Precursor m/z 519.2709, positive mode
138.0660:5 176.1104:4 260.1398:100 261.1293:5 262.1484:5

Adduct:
[2M+H]+
Enter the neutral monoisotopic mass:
259.1321
Formula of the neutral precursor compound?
C14H17N3O2
Fragment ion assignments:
260.1398 C14H18N3O2+; 138.0660 C6H8N3O+
Proposed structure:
Cc1cc(C)cc(OCC(=O)Nc2c[nH]nc2C)c1
MS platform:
Bruker timsTOF Pro 2
Collision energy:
20 eV
Collision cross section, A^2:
249.7
